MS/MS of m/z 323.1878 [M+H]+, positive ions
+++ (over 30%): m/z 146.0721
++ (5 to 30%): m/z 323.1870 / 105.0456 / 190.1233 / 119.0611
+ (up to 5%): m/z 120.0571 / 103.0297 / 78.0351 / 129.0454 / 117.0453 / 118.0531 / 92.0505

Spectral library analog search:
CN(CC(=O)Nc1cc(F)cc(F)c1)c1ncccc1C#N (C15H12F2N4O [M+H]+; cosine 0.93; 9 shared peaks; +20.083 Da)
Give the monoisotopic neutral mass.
322.1794
Formula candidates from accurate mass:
C16H31FOS2 (+1.5 ppm), C9H23FN10S (-2.1 ppm), C19H22N4O (+3.6 ppm); 23 CHNOPSFCl formulas within 10 ppm
State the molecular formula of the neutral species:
C19H22N4O
Deduce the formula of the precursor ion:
C19H23N4O+
What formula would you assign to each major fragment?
190.1233 C12H16NO+, 146.0721 C8H8N3+, 120.0571 C6H6N3+, 119.0611 C7H7N2+, 105.0456 C6H5N2+
Assigned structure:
CN(CC1OCCN(C)C1c1ccccc1)c1ncccc1C#N
Instrument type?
Bruker timsTOF Pro 2
Energy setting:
20/40/60 eV combined
Collision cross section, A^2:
172.8
